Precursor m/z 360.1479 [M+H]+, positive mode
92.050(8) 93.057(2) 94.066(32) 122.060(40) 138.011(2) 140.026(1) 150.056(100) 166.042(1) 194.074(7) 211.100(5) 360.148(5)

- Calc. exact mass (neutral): 359.1401
- What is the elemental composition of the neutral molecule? C19H22ClN3O2
- Main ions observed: 194.074 C11H13ClN+; 150.056 C8H8NO2+; 122.060 C7H8NO+; 94.066 C6H8N+; 92.050 C6H6N+
- Sum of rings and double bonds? 10
- Which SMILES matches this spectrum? Cc1ccn(CC(=O)NC2CCCN(c3ccccc3Cl)C2)c(=O)c1
- Instrument: Bruker timsTOF Pro 2
- CE: stepped 20/40/60 eV
- Collision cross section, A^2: 183.3
